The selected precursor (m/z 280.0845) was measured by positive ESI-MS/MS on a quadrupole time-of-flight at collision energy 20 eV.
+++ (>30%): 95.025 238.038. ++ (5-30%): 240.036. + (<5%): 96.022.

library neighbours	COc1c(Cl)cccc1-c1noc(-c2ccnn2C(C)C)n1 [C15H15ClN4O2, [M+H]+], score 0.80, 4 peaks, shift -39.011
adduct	[M+H]+
candidate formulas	C13H14ClN3O2 (-0.8 ppm), C8H17ClF3N3S (-4.1 ppm), C14H17NOS2 (+7.4 ppm); 32 CHNOPSFCl formulas within 10 ppm
formula	C13H14ClN3O2
smiles	CC(C)n1nccc1C(=O)Nc1ccc(O)c(Cl)c1
